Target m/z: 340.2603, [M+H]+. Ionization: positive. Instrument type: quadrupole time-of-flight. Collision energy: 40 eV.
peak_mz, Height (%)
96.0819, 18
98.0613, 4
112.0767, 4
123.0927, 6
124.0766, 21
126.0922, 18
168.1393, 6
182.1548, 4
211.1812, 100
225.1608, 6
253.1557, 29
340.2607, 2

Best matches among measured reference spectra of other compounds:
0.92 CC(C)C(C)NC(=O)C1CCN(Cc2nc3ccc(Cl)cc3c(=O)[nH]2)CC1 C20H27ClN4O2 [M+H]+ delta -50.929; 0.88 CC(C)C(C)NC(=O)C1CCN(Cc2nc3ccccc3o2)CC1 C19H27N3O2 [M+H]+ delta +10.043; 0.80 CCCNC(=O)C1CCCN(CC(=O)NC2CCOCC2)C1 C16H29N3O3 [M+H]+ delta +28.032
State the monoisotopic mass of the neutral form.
339.2522
Candidate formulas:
C11H33N9OS (+0.4 ppm), C18H33N3O3 (+2.5 ppm), C16H35F2N3S (+3.1 ppm); 13 CHNOPSFCl formulas within 10 ppm
Which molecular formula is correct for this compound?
C18H33N3O3
Canonical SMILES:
CC(C)C(C)NC(=O)C1CCN(CC(=O)NC2CCOCC2)CC1
